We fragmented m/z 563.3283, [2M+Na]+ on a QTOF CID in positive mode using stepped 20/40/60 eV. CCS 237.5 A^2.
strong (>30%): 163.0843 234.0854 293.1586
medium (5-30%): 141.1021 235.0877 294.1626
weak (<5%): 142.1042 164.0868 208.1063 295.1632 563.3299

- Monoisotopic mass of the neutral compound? 270.1692
- Molecular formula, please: C12H22N4O3
- Fragment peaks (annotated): 293.1586 C12H22N4NaO3+, 234.0854 C9H13N3NaO3+, 163.0843 C7H12N2NaO+
- Resolved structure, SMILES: CC(C)NC(=O)NC(=O)C(C)N(C)C1CCNC1=O
